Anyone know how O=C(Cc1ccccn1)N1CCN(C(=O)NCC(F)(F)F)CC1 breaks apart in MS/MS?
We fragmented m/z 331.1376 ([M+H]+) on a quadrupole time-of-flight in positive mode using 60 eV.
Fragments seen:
92.0495/100|87.0918/8|65.0386/8|120.0442/7
